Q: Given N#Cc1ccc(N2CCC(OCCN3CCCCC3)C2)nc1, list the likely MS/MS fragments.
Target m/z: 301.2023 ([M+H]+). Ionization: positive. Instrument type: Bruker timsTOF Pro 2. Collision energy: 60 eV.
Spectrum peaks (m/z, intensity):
76.0194 <10> 84.0812 <7> 103.0295 <100> 112.1124 <32> 120.0562 <7> 121.0398 <5> 130.0404 <8> 132.0559 <10> 143.0608 <7> 144.0568 <13> 155.0611 <6> 156.0566 <30> 157.0639 <28> 170.0714 <11> 172.0877 <17>
CCS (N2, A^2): 170.6
